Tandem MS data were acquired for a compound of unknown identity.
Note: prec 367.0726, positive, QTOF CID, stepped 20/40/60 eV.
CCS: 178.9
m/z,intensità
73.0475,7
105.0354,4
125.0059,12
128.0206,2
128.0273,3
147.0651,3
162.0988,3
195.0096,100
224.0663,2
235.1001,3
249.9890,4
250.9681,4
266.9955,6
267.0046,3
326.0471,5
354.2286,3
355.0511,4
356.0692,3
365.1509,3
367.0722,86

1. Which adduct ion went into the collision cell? [M+Na]+
2. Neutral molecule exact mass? 344.0831
3. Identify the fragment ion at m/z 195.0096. C7H8NaO3S+
4. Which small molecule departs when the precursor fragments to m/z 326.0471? H4NNa
5. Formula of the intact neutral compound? C17H16N2O4S
6. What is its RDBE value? 11
7. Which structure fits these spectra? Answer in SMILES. COc1ccccc1S(=O)(=O)Nc1c(C)noc1-c1ccccc1
8. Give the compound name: 2-methoxy-N-(3-methyl-5-phenyl-1,2-oxazol-4-yl)benzene-1-sulfonamide
